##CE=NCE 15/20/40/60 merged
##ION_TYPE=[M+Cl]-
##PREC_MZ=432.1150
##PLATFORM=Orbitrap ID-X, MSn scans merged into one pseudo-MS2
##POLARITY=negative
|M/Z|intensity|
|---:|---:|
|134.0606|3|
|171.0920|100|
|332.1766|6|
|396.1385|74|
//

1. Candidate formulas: C21H23N3O3S (-1.0 ppm), C13H25ClFN7O2S (-1.8 ppm), C15H26Cl2FN5O2 (+2.1 ppm), C13H22ClF6N5 (-3.0 ppm); 61 CHNOPSFCl formulas within 5 ppm
2. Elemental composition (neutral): C21H23N3O3S
3. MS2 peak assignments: 396.1385 C21H22N3O3S-; 171.0920 C11H11N2-
4. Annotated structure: CC(=O)c1ccc(S(=O)(=O)NCCn2nc(C)c(-c3ccccc3)c2C)cc1
